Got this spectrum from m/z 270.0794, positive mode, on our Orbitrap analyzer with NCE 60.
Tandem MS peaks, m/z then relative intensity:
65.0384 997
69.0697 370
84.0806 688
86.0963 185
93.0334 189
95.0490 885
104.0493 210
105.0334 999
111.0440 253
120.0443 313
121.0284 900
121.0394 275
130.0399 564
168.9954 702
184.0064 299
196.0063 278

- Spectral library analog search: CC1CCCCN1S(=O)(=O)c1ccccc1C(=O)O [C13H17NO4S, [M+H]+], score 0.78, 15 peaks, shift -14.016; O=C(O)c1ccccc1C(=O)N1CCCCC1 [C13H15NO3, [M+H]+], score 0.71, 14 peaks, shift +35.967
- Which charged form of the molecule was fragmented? [M+H]+
- Candidate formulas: C12H15NO4S (-0.2 ppm), C10H17F2NOS2 (+0.6 ppm), C7H16ClN5O2S (+3.0 ppm), C13H8FN5O (+3.1 ppm), C13H16FNS2 (+4.8 ppm); 11 CHNOPSFCl formulas within 5 ppm
- Which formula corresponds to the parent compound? C12H15NO4S
- Composition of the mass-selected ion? C12H16NO4S+
- What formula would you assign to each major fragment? 168.9954 C7H5O3S+, 121.0284 C7H5O2+, 105.0334 C7H5O+, 95.0490 C6H7O+, 65.0384 C5H5+
- Any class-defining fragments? 105.0334 = benzoyl, 84.0806 = tetrahydropyridinium (piperidine type)
- Annotated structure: O=C(O)c1ccccc1S(=O)(=O)N1CCCCC1
- What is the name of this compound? 2-(piperidin-1-ylsulfonyl)benzoic acid
